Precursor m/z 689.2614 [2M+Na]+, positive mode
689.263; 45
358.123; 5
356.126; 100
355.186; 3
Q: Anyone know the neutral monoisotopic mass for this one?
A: 333.1356
Q: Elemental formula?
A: C16H20ClN5O
Q: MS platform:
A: Bruker timsTOF Pro 2
Q: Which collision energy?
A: 20 eV
Q: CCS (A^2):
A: 242.5
